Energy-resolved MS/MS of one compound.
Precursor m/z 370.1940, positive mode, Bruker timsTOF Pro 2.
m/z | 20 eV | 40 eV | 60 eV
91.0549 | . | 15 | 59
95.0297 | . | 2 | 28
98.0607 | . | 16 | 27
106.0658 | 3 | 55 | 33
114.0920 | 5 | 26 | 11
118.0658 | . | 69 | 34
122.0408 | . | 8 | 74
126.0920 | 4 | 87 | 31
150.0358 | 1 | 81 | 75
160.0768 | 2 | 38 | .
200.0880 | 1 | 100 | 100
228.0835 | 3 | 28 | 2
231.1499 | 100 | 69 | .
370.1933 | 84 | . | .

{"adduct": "[M+H]+", "fragments": "228.0835 C14H11FNO+, 200.0880 C13H11FN+, 150.0358 C8H5FNO+, 126.0920 C7H12NO+, 122.0408 C7H5FN+, 114.0920 C6H12NO+, 98.0607 C5H8NO+, 95.0297 C6H4F+", "formula": "C21H24FN3O2", "smiles": "O=C(Nc1ccc(F)cc1)C(NCCC(=O)N1CCCC1)c1ccccc1"}
